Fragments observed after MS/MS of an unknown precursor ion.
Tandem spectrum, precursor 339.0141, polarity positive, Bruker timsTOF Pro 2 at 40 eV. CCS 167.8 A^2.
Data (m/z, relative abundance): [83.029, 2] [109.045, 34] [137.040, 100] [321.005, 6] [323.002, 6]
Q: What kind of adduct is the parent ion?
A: [M+H]+
Q: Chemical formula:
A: C14H12BrFN2O2
Q: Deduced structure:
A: Cc1cc(F)ccc1C(=O)Nc1cn(C)cc(Br)c1=O
